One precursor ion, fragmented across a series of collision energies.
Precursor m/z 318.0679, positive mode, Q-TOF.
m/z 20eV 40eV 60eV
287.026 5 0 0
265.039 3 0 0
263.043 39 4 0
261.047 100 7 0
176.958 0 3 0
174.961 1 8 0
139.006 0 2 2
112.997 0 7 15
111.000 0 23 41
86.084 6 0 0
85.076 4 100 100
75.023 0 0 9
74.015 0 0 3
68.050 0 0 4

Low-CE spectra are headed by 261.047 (C10H14ClN2O2S+); high-CE spectra are headed by 85.076 (C4H9N2+).
Adduct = [M+H]+
Fragments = 261.047 C10H14ClN2O2S+; 111.000 C6H4Cl+; 85.076 C4H9N2+
Formula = C12H16ClN3O3S
Smiles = O=S(=O)(c1ccc(Cl)cc1)N1CCN(C(=O)NC)CC1
